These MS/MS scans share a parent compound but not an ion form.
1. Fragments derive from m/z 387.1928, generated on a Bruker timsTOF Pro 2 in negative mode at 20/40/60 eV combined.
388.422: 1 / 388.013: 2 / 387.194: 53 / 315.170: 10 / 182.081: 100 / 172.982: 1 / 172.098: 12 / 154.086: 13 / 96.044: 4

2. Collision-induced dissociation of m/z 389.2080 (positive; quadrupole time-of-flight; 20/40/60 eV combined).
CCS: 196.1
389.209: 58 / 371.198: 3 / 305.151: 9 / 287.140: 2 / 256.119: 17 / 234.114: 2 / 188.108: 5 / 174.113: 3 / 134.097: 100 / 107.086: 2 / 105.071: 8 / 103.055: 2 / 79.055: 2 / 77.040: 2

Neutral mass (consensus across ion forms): 388.2001 from 387.1928 as [M-H]-; 388.2007 from 389.2080 as [M+H]+
- Formula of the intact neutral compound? C21H28N2O5
- Major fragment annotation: from the [M-H]- precursor, 315.170 C18H23N2O3-, 182.081 C9H12NO3-, 172.098 C8H14NO3-, 154.086 C8H12NO2-, 96.044 C5H6NO-
- Canonical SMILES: Cc1cccc(N2CC(C(=O)N(CCC(=O)O)C3CCOCC3)CC2=O)c1C
- So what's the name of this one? 3-{1-[1-(2,3-dimethylphenyl)-5-oxopyrrolidin-3-yl]-N-(oxan-4-yl)formamido}propanoic acid
